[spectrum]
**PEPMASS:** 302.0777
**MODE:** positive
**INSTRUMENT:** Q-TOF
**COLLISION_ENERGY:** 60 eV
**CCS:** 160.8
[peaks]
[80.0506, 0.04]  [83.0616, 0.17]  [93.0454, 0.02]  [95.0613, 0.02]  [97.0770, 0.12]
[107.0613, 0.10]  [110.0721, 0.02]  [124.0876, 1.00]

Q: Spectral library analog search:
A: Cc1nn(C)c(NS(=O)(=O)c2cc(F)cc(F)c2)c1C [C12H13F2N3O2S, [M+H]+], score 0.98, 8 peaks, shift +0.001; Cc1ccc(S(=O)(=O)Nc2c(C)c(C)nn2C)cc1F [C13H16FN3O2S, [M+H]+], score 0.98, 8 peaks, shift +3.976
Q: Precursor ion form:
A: [M+H]+
Q: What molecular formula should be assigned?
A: C12H13F2N3O2S
Q: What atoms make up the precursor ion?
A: C12H14F2N3O2S+
Q: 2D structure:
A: Cc1nn(C)c(NS(=O)(=O)c2cc(F)ccc2F)c1C
Q: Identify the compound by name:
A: 2,5-difluoro-N-(1,3,4-trimethyl-1H-pyrazol-5-yl)benzene-1-sulfonamide
